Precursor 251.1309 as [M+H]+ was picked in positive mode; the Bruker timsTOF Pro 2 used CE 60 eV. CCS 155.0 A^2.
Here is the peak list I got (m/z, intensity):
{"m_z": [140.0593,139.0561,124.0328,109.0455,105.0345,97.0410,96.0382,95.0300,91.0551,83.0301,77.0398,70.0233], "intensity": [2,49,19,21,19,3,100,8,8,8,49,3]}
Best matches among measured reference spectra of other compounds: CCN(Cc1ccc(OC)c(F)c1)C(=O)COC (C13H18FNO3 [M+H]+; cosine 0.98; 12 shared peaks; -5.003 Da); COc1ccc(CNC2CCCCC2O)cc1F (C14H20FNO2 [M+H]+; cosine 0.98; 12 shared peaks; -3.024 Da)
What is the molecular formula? C12H15FN4O
Fingerprint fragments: 109.0455 = fluorobenzyl
Sum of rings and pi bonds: 7
Does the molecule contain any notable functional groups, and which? methoxy; benzene ring; aryl fluoride
Resolved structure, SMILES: COc1ccc(CNc2nc(C)nn2C)cc1F
